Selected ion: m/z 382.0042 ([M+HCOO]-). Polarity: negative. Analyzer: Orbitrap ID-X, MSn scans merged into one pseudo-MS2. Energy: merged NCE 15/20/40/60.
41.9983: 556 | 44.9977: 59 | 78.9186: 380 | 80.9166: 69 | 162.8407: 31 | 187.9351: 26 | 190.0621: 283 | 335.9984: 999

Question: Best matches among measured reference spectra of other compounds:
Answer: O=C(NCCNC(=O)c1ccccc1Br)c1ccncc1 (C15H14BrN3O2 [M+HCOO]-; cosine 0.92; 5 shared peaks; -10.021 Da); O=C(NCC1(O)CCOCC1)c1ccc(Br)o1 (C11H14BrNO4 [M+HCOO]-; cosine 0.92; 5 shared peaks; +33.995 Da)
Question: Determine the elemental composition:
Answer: C13H12BrN3O3
Question: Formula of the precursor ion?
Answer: C14H13BrN3O5-
Question: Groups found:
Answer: amide, pyridine, furan, aryl bromide
Question: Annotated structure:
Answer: O=C(NCCNC(=O)c1ccc(Br)o1)c1cccnc1
